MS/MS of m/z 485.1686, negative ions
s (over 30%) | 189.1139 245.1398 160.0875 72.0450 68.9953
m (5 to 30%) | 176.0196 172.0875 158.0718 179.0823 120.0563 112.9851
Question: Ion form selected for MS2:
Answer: [M+Cl]-
Question: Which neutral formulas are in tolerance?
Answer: C21H25F3N6O2 (+0.2 ppm), C14H31FN4O11 (+4.1 ppm), C14H36FN6O3PS2 (-4.4 ppm); 97 CHNOPSFCl formulas within 5 ppm
Question: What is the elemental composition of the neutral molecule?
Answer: C21H25F3N6O2
Question: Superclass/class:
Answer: Pyridopyrimidines
Question: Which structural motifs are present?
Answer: amide; methoxy; pyridine; pyrrolidine; pyrimidine; trifluoromethyl
Question: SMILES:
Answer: CCC(=O)N1CCC(Nc2ncnc3c2CN(c2cnc(OC)c(C(F)(F)F)c2)CC3)C1
Question: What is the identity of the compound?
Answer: Leniolisib
Question: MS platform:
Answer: Orbitrap ID-X
Question: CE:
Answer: 60% (normalized)
